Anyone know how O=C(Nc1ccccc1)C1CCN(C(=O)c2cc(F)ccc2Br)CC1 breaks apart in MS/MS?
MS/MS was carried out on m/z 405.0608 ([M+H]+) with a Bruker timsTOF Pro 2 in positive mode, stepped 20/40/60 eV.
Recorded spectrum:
{"peaks": [[94.021, 4], [94.066, 3], [172.940, 28], [200.935, 100], [229.961, 3], [284.009, 31], [312.003, 17], [405.062, 18]]}
Ion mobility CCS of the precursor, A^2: 185.2
